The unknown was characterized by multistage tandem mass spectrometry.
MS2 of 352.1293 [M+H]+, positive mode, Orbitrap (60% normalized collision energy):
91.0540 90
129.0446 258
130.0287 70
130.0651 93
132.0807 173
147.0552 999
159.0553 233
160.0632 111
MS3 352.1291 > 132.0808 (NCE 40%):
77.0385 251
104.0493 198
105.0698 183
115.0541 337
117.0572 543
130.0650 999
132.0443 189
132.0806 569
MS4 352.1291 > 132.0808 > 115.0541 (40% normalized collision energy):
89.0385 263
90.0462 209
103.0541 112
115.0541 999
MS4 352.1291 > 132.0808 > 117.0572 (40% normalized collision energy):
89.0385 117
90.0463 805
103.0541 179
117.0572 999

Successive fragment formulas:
C19H18N3O4+ -(C10H8N2O4)-> C9H10N+ -(H3N)-> C9H7+
C19H18N3O4+ -(C10H8N2O4)-> C9H10N+ -(CH3)-> C8H7N+
Formula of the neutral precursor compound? C19H17N3O4
Any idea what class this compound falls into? Amino acids, peptides, and analogues
Any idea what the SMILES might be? n1cn(CC(=O)NC(Cc2ccccc2)C(=O)O)c(=O)c2ccccc12
